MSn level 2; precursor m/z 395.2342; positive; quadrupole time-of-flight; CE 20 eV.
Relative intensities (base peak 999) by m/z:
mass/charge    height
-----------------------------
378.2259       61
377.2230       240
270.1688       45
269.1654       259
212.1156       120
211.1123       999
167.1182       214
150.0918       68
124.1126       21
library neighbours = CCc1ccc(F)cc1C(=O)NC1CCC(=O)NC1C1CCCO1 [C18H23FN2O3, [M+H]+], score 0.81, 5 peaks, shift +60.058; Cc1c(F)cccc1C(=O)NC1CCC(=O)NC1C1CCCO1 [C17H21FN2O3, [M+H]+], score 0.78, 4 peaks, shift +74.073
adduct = [M+H]+
candidate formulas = C18H36Cl2N4O (+0.8 ppm), C24H30N2O3 (+3.2 ppm), C19H39ClN2S2 (+6.6 ppm), C29H30O (-7.0 ppm), C17H35N2O6P (+9.3 ppm); 54 CHNOPSFCl formulas within 10 ppm
formula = C24H30N2O3
fragments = 377.2230 C24H29N2O2+; 269.1654 C17H21N2O+; 211.1123 C15H15O+; 167.1182 C9H15N2O+; 150.0918 C9H12NO+
smiles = COc1ccc(C(Cc2ccccc2)NC(=O)N2CCC(O)(C3CC3)CC2)cc1
